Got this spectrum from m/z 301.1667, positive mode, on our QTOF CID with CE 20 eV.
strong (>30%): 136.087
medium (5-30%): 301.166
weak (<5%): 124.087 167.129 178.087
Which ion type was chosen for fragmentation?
[M+H]+
Composition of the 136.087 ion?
C7H10N3+
Name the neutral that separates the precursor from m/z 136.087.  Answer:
C9H11NO2
Molecular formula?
C16H20N4O2
Calculate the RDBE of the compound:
9
Propose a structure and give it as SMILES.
CN(Cc1cnc(N(C)C)nc1)C(=O)Cc1ccccc1O
